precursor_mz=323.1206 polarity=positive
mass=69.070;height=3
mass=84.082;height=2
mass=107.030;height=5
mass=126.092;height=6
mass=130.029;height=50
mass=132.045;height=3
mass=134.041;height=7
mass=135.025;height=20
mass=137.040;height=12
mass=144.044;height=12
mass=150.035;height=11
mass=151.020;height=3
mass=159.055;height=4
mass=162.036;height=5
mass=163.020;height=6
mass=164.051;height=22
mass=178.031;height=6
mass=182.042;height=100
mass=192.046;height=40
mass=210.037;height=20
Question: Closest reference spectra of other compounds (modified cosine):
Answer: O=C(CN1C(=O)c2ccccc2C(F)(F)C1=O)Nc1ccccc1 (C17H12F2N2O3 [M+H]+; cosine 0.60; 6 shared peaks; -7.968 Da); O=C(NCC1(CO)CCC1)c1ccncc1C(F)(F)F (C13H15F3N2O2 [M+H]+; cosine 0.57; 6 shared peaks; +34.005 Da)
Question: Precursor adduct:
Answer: [M+H]+
Question: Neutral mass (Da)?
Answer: 322.1129
Question: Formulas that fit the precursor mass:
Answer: C16H16F2N2O3 (+1.3 ppm), C14H21F2O4P (-3.8 ppm), C7H21F2N6O2PS (-5.9 ppm); 61 CHNOPSFCl formulas within 10 ppm
Question: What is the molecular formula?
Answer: C16H16F2N2O3
Question: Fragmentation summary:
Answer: 210.037 C10H6F2NO2+, 192.046 C10H7FNO2+, 182.042 C9H6F2NO+, 164.051 C9H7FNO+, 163.020 C9H4FO2+, 150.035 C8H5FNO+, 144.044 C9H6NO+, 137.040 C8H6FO+
Question: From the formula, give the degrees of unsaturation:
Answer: 9
Question: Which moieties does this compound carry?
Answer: amide, imide, benzene ring
Question: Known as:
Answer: N-(cyclobutylmethyl)-2-(4,4-difluoro-1,3-dioxo-1,2,3,4-tetrahydroisoquinolin-2-yl)acetamide
Question: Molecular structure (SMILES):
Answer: O=C1c2ccccc2C(F)(F)C(=O)N1CC(=O)NCC1CCC1
Question: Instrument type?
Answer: Bruker timsTOF Pro 2
Question: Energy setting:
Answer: 40 eV
Question: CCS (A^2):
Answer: 170.9
